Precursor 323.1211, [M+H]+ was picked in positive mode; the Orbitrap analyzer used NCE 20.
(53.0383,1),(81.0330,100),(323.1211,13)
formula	C19H18N2OS
rdbe	12
smiles	n1c(-c2ccccc2)n(Cc2ccco2)c2c(c1=S)CCCC2
